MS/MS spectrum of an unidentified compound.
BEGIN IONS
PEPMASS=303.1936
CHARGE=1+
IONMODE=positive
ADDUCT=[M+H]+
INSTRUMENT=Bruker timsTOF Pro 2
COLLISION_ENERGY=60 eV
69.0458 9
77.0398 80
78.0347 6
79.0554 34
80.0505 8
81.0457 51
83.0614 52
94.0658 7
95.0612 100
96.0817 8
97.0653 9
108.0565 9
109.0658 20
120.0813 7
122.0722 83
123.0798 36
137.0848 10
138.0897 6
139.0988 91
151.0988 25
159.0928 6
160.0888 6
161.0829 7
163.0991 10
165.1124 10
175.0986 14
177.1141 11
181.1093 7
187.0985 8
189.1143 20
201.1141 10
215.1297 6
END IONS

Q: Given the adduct [M+H]+, what is the neutral mass? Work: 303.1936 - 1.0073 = 302.1863 Da.
How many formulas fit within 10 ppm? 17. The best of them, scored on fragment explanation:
C12H23FN6O2 -1.1 ppm, 86%
C15H22N6O +2.7 ppm, 98%
C13H27N4O2P -2.8 ppm, 86%
The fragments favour C15H22N6O (+2.7 ppm; RDBE 8).
Key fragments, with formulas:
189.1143 C10H13N4+, loss of C5H10N2O
151.0988 C7H11N4+, loss of C8H12N2O
139.0988 C6H11N4+, loss of C9H12N2O
122.0722 C6H8N3+, loss of C9H15N3O
95.0612 C5H7N2+, loss of C10H16N4O
83.0614 C4H7N2+, loss of C11H16N4O
81.0457 C4H5N2+, loss of C11H18N4O
79.0554 C6H7+, loss of C9H16N6O
77.0398 C6H5+, loss of C9H18N6O
These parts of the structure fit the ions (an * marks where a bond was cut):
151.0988 *C(*)Nc1cc(C)nc(NC)n1
139.0988 *Nc1cc(C)nc(NC)n1
122.0722 *c1cc(C)nc(NC)n1
95.0612 *C(*)Cn1cccn1
Answer: rac-(1R,2R)-2-{[6-methyl-2-(methylamino)pyrimidin-4-yl]amino}-4-[(1H-pyrazol-1-yl)methyl]cyclopentan-1-ol; C15H22N6O; CNc1nc(C)cc(NC2CC(Cn3cccn3)CC2O)n1
